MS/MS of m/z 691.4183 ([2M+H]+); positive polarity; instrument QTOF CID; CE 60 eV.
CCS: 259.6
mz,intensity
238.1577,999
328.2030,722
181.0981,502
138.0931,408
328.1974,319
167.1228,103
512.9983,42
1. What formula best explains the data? C19H27N3O3
2. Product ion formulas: 328.2030 C19H26N3O2+; 181.0981 C9H13N2O2+; 138.0931 C8H12NO+
3. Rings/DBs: 8
4. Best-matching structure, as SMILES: Cc1cccc(OC(C)CNC(=O)NC(C)Cc2c(C)noc2C)c1
